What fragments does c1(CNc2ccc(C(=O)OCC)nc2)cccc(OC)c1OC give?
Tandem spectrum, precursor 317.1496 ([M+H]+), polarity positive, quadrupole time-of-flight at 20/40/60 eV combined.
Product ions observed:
Product m/z	rel. int.
91.0544	0.079
107.0607	0.044
135.0446	0.165
136.0526	0.578
151.0759	0.166
211.0872	0.093
212.0944	0.069
227.0832	0.028
243.1136	0.065
271.1087	1.000
289.1192	0.028
317.1503	0.054
